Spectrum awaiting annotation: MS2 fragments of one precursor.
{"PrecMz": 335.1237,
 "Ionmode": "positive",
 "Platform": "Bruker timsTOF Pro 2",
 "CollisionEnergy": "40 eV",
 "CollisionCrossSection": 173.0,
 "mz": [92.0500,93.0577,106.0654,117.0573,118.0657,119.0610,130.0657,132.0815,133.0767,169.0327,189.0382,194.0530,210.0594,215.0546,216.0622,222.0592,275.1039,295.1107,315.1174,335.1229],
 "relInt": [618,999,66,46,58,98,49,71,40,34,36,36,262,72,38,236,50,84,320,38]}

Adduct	[M+H]+
Neutral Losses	FH (hydrogen fluoride) to 315.1174
Formula	C15H13F3N6
Rdbe	11
Smiles	C(c1cccnc1)N(c1ccc2nnc(C(F)(F)F)n2n1)C1CC1
Name	N-cyclopropyl-N-[(pyridin-3-yl)methyl]-3-(trifluoromethyl)-[1,2,4]triazolo[4,3-b]pyridazin-6-amine
